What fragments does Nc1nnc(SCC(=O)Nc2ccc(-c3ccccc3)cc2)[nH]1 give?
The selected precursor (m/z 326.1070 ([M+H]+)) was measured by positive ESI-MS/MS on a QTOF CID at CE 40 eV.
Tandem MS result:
strong (>30%): 129.024
medium (5-30%): 70.040 157.019 170.097
weak (<5%): 85.051 92.050 93.058 115.007 180.082 182.097 208.077
Collision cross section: 180.5
